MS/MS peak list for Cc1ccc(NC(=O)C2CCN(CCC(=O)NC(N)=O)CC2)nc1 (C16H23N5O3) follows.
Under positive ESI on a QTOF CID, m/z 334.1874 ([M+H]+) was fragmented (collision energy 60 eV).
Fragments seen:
DOMINANT (above 30% of base peak) | 96.0816 109.0768 121.0768 124.0762
INTERMEDIATE (5-30%) | 92.0502 94.0655 95.0733 106.0662 135.0559 139.0872 173.1078 189.1029
CCS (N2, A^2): 176.1
